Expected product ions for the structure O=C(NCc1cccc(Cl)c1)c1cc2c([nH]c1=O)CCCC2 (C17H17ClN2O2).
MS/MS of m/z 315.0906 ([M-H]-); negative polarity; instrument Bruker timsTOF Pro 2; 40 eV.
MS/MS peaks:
mz,intensity
120.0462,29
144.0456,5
146.0613,11
147.0687,3
148.0767,100
173.0712,3
176.0714,5
261.1026,3
297.0802,9
315.0904,40
CCS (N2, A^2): 182.4
